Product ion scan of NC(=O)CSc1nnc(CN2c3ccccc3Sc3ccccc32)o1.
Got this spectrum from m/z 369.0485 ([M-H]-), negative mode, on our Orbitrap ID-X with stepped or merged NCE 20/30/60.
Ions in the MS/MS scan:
Big peaks, above 30% of base peak:
57.9749, 128.9992, 130.0070 [C3H4N3OS-], 171.0093 [C5H5N3O2S-], 369.0459 [C17H13N4O2S2-]
Mid-size peaks, 5-30%:
56.9796 [C2HS-], 88.9933, 112.9806 [C3HN2OS-]
